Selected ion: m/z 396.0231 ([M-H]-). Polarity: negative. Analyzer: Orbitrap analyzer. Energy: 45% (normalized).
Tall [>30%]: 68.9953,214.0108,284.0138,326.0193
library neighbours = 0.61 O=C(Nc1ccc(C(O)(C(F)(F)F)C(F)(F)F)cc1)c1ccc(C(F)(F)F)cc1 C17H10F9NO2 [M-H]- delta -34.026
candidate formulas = C16H10ClF6NO2 (-0.1 ppm), C9H21ClN3O6PS2 (+1.5 ppm), C16H15NO7S2 (+3.5 ppm), C10H13F5N3O4PS (+4.8 ppm); 103 CHNOPSFCl formulas within 5 ppm
formula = C16H10ClF6NO2
precursor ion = C16H9ClF6NO2-
fragments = 326.0193 C15H8ClF3NO2-; 68.9953 CF3-
smiles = O=C(Nc1ccc(C(O)(C(F)(F)F)C(F)(F)F)cc1)c1ccccc1Cl
